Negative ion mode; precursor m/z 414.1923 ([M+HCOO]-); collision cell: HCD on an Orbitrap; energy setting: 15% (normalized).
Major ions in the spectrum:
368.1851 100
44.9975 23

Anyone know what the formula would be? C22H27NO4. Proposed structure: CCOC(=O)c1cc(NC(=O)C(C)c2ccc(CC(C)C)cc2)ccc1O.
